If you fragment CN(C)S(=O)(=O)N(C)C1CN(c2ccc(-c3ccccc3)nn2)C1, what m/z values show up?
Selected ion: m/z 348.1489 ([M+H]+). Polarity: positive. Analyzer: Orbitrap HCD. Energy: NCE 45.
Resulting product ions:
strong (>30%): 184.087 196.087
medium (5-30%): 57.057 58.065 197.095 210.103 239.129
weak (<5%): 70.065 108.011 115.054 348.149
